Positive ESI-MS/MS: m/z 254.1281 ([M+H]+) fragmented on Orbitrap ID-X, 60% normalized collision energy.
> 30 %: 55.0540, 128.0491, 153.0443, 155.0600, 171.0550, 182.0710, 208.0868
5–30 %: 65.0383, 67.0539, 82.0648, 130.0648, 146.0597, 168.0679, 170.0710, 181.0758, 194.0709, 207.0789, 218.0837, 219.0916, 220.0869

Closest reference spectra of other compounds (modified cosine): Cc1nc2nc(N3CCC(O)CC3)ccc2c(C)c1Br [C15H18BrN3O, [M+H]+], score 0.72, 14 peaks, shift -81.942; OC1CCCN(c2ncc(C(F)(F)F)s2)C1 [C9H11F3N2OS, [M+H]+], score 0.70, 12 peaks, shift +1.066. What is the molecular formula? C15H15N3O. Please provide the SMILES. N#Cc1cc2ccccc2nc1N1CCC(O)CC1.
